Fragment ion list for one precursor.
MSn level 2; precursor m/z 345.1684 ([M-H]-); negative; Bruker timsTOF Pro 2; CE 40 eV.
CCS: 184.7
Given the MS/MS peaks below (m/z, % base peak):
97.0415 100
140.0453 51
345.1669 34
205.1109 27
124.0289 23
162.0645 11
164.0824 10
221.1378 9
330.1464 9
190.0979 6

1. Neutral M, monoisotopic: 346.1753
2. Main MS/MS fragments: 205.1109 C10H13N4O-; 140.0453 C5H6N3O2-; 97.0415 C4H5N2O-
3. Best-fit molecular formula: C16H22N6O3
4. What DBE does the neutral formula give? 9
5. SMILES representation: COc1c(C(=O)N2CCC(c3cc(O)nc(N(C)C)n3)C2)cnn1C
6. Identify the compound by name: 2-(dimethylamino)-6-[1-(5-methoxy-1-methyl-1H-pyrazole-4-carbonyl)pyrrolidin-3-yl]pyrimidin-4-ol
